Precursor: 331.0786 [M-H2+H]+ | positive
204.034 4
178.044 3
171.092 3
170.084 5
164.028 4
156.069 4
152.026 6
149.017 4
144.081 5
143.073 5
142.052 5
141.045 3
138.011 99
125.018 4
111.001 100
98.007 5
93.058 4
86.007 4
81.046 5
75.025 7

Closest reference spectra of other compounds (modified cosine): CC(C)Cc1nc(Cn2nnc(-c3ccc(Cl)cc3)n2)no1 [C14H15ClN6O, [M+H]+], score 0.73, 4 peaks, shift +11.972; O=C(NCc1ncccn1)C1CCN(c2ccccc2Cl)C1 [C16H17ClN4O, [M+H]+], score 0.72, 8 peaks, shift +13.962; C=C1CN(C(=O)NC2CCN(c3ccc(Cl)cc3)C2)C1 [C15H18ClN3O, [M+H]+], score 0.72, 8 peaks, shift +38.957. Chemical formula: C16H17ClN4S. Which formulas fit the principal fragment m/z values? 171.092 C11H11N2+, 170.084 C11H10N2+, 164.028 C7H6N3S+, 142.052 C9H6N2+, 111.001 C4H3N2S+, 98.007 C4H4NS+, 93.058 C6H7N+, 86.007 C3H4NS+. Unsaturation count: 10. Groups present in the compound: benzene ring, pyrazole, thiazole, aryl chloride. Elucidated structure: CC(C)c1c(NCc2cncs2)cnn1-c1ccccc1Cl. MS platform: Bruker timsTOF Pro 2. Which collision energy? 60 eV. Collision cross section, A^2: 177.8.
